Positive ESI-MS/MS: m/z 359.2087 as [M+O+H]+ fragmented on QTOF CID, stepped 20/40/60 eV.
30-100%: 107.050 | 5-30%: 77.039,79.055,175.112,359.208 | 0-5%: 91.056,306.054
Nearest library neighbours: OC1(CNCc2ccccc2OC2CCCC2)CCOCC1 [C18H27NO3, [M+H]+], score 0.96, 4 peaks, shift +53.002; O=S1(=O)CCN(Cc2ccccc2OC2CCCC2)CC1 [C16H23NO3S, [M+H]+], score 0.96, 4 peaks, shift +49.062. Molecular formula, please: C19H26N4O2. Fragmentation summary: 175.112 C12H15O+; 107.050 C7H7O+; 77.039 C6H5+. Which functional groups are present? alcohol, tertiary amine, benzene ring, pyrrolidine. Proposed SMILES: OC1(Cn2ccnn2)CCN(Cc2ccccc2OC2CCCC2)C1.
